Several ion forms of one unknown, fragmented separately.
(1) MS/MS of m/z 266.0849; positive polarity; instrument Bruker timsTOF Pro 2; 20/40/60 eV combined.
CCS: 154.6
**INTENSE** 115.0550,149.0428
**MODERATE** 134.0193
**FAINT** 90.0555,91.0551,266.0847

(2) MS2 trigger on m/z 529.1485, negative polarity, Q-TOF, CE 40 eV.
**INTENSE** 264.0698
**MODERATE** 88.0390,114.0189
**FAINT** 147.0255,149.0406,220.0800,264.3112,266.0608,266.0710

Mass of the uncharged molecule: 265.0776 from 266.0849 as [M+H]+, 265.0779 from 529.1485 as [2M-H]-.
- Determine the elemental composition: C13H15NO3S
- Interpreted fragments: from the [2M-H]- precursor, 264.0698 C13H14NO3S-, 114.0189 C4H4NO3-, 88.0390 C3H6NO2-
- Please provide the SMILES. CC(NC(=O)C1SCCc2ccccc21)C(=O)O
